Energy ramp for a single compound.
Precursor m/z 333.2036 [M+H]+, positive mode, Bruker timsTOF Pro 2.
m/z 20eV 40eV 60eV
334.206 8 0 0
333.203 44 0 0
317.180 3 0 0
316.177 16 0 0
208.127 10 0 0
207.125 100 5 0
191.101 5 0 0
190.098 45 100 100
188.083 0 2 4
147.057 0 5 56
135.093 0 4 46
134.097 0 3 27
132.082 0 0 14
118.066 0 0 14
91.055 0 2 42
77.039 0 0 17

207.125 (C10H15N4O+) rules the low-energy spectrum, and 190.098 (C10H12N3O+) rules the high-energy one.
FRAGMENTS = 316.177 C16H22N5O2+, 207.125 C10H15N4O+, 190.098 C10H12N3O+, 147.057 C8H7N2O+, 135.093 C8H11N2+, 118.066 C8H8N+, 77.039 C6H5+
FORMULA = C16H24N6O2
SMILES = CCCCc1nc(CN2CCCC(c3cc(C(N)=O)[nH]n3)C2)no1
NAME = 3-{1-[(5-butyl-1,2,4-oxadiazol-3-yl)methyl]piperidin-3-yl}-1H-pyrazole-5-carboxamide
